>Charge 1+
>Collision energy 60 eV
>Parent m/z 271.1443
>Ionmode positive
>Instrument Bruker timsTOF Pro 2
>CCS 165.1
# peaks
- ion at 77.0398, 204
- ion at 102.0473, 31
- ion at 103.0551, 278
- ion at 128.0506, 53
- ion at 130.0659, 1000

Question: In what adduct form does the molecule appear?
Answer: [M+H]+
Question: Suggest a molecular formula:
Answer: C16H18N2O2
Question: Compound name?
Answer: (1R,5S,6R)-N-[(1H-indol-6-yl)methyl]-N-methyl-3-oxabicyclo[3.1.0]hexane-6-carboxamide
Question: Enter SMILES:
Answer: CN(Cc1ccc2cc[nH]c2c1)C(=O)C1C2COCC21
